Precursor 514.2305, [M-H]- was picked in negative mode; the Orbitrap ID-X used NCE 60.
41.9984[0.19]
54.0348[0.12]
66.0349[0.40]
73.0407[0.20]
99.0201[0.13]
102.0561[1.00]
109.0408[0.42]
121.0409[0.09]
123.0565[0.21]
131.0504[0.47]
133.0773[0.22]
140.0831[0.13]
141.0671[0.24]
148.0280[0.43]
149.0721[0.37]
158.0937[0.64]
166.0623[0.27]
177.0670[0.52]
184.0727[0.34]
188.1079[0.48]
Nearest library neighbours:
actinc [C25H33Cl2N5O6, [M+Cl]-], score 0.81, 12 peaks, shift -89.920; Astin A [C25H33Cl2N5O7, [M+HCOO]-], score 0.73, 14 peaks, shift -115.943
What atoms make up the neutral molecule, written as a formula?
C25H33N5O7
To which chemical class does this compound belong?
Peptidomimetics / Hybrid peptides
Identify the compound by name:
Asterinin D
Predicted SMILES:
CCC(NC(=O)CC(NC(=O)C(CO)NC(=O)C(CC)NC(=O)c1ccc[nH]1)c1ccccc1)C(=O)O
Where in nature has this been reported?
Aster tataricus
